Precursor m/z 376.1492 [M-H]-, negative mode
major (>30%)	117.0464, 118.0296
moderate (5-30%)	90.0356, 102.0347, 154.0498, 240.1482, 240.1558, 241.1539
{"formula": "C22H23N3OS", "precursor_ion": "C22H22N3OS-", "fragments": "118.0296 C7H4NO-; 102.0347 C7H4N-; 90.0356 C6H4N-", "smiles": "C1CCC2C(NC(=O)c3ccccc3Sc3ccccc3C#N)CCN2C1", "instrument": "Bruker timsTOF Pro 2", "collision_energy": "60 eV", "ccs": "187.2"}
